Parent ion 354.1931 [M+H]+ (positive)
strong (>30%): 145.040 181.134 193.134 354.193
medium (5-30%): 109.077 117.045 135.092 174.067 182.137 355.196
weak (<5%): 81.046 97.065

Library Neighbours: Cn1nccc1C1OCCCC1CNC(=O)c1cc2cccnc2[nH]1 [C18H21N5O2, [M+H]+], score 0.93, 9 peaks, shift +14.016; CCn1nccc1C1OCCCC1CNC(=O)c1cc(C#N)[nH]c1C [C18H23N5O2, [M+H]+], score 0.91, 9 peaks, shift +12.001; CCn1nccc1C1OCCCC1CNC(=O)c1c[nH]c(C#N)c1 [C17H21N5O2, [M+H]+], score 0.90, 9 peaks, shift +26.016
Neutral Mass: 353.1852
Formula: C19H23N5O2
Fragments: 193.134 C11H17N2O+, 181.134 C10H17N2O+, 174.067 C9H8N3O+, 145.040 C8H5N2O+, 135.092 C8H11N2+, 117.045 C7H5N2+, 109.077 C6H9N2+, 81.046 C4H5N2+
Rdbe: 11
Groups: amide, pyridine, pyrazole
Smiles: C1CCC(CNC(=O)c2cc3cccnc3[nH]2)C(c2ccnn2CC)O1
Instrument: Bruker timsTOF Pro 2
Collision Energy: 20/40/60 eV combined
Ccs: 184.0
